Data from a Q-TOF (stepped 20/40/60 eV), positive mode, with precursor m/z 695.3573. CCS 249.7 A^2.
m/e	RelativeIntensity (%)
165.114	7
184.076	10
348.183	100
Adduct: [2M+H]+
Formula: C20H21N5O
Smiles: O=C(c1c[nH]cc1Cc1ccccc1)N1CCn2c(nnc2C2CC2)C1
Name: 3-benzyl-4-{3-cyclopropyl-5H,6H,7H,8H-[1,2,4]triazolo[4,3-a]pyrazine-7-carbonyl}-1H-pyrrole
